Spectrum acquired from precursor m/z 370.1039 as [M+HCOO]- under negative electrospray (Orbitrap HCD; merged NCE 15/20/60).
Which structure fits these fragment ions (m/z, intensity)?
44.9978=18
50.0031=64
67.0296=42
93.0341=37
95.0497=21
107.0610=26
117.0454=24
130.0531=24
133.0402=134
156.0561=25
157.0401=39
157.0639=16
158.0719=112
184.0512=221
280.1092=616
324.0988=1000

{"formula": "C17H15N3O4", "precursor_ion": "C18H16N3O6-", "rdbe": "12", "smiles": "Cc1ccc(CC(=O)Nc2cccc(-n3ccc(C(=O)O)n3)c2)o1"}
